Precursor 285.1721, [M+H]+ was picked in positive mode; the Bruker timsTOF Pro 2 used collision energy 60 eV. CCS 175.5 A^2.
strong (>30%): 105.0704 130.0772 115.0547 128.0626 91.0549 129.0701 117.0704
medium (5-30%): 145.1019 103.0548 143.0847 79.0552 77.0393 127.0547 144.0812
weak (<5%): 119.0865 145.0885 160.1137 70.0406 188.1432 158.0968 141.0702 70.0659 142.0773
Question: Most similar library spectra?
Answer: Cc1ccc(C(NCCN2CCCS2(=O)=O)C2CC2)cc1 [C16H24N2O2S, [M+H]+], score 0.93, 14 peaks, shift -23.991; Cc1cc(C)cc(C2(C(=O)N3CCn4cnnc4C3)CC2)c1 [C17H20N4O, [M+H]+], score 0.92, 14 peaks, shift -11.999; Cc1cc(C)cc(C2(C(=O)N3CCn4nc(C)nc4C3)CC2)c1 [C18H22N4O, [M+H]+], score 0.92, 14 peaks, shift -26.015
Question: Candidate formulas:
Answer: C16H20N4O (+3.9 ppm), C15H24O5 (+8.6 ppm), C9H17FN10 (+9.3 ppm), C13H26F2O2S (+9.4 ppm); 16 CHNOPSFCl formulas within 10 ppm
Question: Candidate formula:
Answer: C16H20N4O
Question: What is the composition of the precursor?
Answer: C16H21N4O+
Question: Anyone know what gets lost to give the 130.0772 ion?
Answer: C6H11N4O
Question: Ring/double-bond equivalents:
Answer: 9
Question: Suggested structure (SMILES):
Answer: Cc1ccccc1C1CCN(C(=O)C(C)n2cncn2)C1
